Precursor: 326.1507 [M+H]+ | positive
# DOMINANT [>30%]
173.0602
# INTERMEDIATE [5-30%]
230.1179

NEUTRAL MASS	325.1426
FORMULA	C18H19N3O3
GROUPS	amide; benzene ring; furan; pyrimidine
SMILES	CCc1ccc2occ(C(=O)NCCCn3cccnc3=O)c2c1
NAME	5-ethyl-N-[3-(2-oxo-1,2-dihydropyrimidin-1-yl)propyl]-1-benzofuran-3-carboxamide
INSTRUMENT	Bruker timsTOF Pro 2
COLLISION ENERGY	40 eV
CCS	179.4
